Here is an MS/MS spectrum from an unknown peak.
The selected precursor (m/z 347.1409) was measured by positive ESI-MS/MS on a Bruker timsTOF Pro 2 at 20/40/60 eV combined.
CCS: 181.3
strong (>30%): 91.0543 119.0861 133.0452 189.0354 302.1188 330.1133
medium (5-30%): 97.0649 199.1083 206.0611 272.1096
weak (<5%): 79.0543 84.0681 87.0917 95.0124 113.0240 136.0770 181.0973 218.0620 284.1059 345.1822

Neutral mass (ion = [M+H]+): 347.1409 - 1.0073 = 346.1336 Da.
Accurate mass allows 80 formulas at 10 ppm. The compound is C18H19FN2O4 (+2.1 ppm, 10 rings plus double bonds).
Which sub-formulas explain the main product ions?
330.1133 C18H17FNO4+, loss of ammonia (H3N)
302.1188 C17H17FNO3+, loss of formamide (or NH3 + CO) (CH3NO)
272.1096 C16H15FNO2+, loss of C2H5NO2
206.0611 C11H9FNO2+, loss of C7H11NO2
189.0354 C11H6FO2+, loss of C7H14N2O2
181.0973 C9H13N2O2+, loss of C9H7FO2
133.0452 C9H6F+, loss of C9H14N2O4
97.0649 C6H9O+, loss of C12H11FN2O3
91.0543 C7H7+, loss of C11H13FN2O4
Hit: 4-({[5-(2-fluorophenyl)furan-2-yl]formamido}methyl)oxane-4-carboxamide, C18H19FN2O4, NC(=O)C1(CNC(=O)c2ccc(-c3ccccc3F)o2)CCOCC1
